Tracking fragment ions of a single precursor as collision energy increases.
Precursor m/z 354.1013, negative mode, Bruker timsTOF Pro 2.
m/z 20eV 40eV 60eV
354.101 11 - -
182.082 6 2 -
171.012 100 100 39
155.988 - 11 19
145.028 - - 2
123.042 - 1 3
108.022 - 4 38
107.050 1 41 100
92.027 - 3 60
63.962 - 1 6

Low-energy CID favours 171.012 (C7H7O3S-), whereas high-energy CID favours 107.050 (C7H7O-).
- Determine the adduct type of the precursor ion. [M-H]-
- Major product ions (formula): 171.012 C7H7O3S-; 155.988 C6H4O3S-; 108.022 C6H4O2-; 107.050 C7H7O-; 92.027 C6H4O-
- Empirical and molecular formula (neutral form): C16H21NO6S
- Can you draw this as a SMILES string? C(=O)(O)C1CCCN1C(=O)C(C)CS(=O)(=O)c1ccc(OC)cc1
